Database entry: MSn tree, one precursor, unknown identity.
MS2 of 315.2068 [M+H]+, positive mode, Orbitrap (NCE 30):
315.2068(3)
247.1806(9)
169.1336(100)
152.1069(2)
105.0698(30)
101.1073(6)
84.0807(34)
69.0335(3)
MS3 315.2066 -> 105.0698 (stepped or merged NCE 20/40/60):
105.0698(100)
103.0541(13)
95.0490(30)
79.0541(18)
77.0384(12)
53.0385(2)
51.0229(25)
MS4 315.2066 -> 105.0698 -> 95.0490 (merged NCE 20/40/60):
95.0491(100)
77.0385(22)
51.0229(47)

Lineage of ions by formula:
C19H27N2O2+ -(C11H18N2O2)-> C8H9+
1. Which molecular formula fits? C19H26N2O2
2. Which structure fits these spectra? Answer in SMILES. O=C(CC(C)c1ccccc1)N1CCC(NC(=O)C2CC2)CC1
